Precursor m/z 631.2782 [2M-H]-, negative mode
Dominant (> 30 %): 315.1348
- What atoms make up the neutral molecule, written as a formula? C17H20N2O4
- Write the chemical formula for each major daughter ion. 315.1348 C17H19N2O4-
- Which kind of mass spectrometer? Bruker timsTOF Pro 2
- Collision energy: 20 eV
- CCS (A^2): 256.3
